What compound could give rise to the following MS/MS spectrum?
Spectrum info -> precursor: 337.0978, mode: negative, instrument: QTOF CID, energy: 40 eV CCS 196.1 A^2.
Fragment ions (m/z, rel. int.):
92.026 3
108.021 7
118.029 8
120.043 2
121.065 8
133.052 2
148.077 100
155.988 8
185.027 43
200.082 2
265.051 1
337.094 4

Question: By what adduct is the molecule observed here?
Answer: [M-H]-
Question: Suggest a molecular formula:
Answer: C14H18N4O4S
Question: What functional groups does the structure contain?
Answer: amide, aniline nitrogen, sulfonamide, benzene ring, pyrazole
Question: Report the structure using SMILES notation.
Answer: CCOc1ccc(S(=O)(=O)Nc2cn(CC)nc2C(N)=O)cc1
Question: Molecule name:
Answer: 4-(4-ethoxybenzenesulfonamido)-1-ethyl-1H-pyrazole-3-carboxamide
